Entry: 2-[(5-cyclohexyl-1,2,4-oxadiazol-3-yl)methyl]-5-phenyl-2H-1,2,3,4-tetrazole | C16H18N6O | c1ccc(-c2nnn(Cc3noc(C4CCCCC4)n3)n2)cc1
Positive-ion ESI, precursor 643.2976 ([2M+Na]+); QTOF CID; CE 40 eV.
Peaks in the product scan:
- ABUNDANT (30-100%): 305.1374 / 333.1437 [C16H18N6NaO+]
- LESS ABUNDANT (5-30%): 126.0320 / 174.0897
- LOW ABUNDANCE (0-5%): 131.0609 [C8H7N2+] / 278.1266
Collision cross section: 249.5
